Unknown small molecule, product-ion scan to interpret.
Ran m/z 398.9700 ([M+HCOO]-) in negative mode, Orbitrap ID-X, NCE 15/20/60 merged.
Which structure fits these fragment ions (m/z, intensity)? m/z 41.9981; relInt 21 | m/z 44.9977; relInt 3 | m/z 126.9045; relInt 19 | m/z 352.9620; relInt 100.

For [M+HCOO]- the neutral molecule weighs 398.9700 - 44.9982 = 353.9718.
The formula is C9H11IN2O5 (+1.5 ppm, RDBE 5).
My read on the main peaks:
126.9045 I-, loss of C10H12N2O7; iodide
41.9981 CNO-, loss of C9H12INO6; cyanate
The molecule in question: idoxuridine (C9H11IN2O5), SMILES Ic1cn(C2CC(O)C(CO)O2)c(=O)[nH]c1=O.
